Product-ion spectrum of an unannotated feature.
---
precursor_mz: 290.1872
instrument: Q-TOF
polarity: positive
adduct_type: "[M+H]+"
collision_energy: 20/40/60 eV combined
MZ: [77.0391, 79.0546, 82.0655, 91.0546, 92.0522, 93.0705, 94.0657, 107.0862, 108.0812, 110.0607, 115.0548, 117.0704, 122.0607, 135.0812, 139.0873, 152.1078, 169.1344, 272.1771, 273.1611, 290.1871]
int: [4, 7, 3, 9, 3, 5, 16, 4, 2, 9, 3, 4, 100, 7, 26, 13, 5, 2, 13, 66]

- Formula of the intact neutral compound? C16H23N3O2
- In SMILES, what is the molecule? Cc1c[nH]c(=O)c(CNC(=O)C2CC23CCC(N)CC3)c1
